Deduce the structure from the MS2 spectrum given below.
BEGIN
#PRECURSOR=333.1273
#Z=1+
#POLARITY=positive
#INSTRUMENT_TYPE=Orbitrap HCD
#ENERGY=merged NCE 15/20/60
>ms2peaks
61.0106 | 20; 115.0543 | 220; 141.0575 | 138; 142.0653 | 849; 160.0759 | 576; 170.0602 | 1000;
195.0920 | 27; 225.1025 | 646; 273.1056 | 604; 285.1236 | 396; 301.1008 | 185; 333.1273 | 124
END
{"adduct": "[M+H]+", "formula": "C17H20N2O3S", "class": "Organic acids and derivatives > Carboxylic acids and derivatives > Amino acids, peptides, and analogues", "groups": "ester; amide; methoxy; thioether; benzene ring", "smiles": "COC(=O)C(CCSC)NC(=O)c1cccc(-n2cccc2)c1"}
